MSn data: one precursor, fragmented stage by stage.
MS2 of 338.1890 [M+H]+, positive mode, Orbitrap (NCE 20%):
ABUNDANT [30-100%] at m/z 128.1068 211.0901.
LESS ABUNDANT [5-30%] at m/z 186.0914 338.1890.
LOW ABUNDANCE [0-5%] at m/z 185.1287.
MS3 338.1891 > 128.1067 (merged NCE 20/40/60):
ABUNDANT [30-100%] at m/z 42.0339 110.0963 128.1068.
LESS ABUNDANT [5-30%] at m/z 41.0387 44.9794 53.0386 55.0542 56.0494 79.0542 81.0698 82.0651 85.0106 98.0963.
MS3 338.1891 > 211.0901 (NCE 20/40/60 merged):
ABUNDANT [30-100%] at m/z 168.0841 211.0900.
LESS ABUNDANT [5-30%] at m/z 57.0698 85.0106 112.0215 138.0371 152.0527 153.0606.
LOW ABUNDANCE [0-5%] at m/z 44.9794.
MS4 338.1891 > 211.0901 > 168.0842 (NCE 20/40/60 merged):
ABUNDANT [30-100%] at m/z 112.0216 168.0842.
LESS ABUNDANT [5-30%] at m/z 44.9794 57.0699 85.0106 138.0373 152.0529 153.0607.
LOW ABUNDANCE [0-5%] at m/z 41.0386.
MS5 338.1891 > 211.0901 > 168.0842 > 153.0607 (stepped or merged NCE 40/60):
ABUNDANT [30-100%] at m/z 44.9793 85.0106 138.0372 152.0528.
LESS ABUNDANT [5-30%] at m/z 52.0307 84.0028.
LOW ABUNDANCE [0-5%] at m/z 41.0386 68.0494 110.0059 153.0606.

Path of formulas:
C17H28N3O2S+ -(C10H14N2OS)-> C7H14NO+
C17H28N3O2S+ -(C7H13NO)-> C10H15N2OS+ -(CHNO)-> C9H14NS+ -(CH3)-> C8H11NS+
formula: C17H27N3O2S
smiles: CC(C)(C)c1nc(CCNC(=O)N2CCC3(CCO3)CC2)cs1
